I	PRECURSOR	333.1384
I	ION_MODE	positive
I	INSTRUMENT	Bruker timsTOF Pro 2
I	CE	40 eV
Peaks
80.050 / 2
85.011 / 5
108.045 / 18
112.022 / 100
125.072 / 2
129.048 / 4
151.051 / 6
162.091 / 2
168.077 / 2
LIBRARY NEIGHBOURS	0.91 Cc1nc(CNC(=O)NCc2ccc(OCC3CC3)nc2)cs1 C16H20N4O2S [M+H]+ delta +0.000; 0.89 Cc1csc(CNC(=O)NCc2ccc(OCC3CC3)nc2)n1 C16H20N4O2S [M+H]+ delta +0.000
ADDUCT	[M+H]+
FORMULA	C16H20N4O2S
SMILES	CC(NC(=O)NCc1ccc(OCC2CC2)nc1)c1cscn1
